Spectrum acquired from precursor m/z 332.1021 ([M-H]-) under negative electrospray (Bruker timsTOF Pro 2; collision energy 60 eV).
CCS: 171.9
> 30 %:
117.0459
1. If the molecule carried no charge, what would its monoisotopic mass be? 333.1089
2. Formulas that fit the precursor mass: C9H16ClF4N7 (+0.6 ppm), C17H14F3N3O (+1.4 ppm), C11H24FNO5S2 (+4.2 ppm), C11H25ClFN3OS2 (-5.4 ppm), C10H19F3N3O4P (+8.6 ppm); 67 CHNOPSFCl formulas within 10 ppm
3. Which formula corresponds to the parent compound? C17H14F3N3O
4. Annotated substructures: amide; benzene ring; imidazole; aryl fluoride
5. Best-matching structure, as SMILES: O=C(NC(Cn1cnc2ccccc21)c1ccc(F)cc1)C(F)F
